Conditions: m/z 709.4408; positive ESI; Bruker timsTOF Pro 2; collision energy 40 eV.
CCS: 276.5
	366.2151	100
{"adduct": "[2M+Na]+", "formula": "C20H29N3O2", "precursor_ion": "C40H58N6NaO4+"}
